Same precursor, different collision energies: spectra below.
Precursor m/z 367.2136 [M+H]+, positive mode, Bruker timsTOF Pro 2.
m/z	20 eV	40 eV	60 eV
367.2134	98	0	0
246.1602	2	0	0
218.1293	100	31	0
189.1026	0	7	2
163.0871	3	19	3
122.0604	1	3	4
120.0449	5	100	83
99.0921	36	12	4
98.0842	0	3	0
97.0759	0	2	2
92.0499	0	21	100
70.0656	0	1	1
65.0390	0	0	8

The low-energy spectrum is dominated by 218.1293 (C12H16N3O+), the high-energy spectrum by 92.0499 (C6H6N+).
Which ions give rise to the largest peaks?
218.1293 C12H16N3O+; 163.0871 C9H11N2O+; 120.0449 C7H6NO+; 99.0921 C5H11N2+; 92.0499 C6H6N+
State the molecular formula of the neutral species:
C21H26N4O2
Proposed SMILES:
Cc1ccc(C(=O)N2CCN(CC(=O)Nc3c(C)cccc3C)CC2)cn1
Name:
N-(2,6-dimethylphenyl)-2-[4-(6-methylpyridine-3-carbonyl)piperazin-1-yl]acetamide
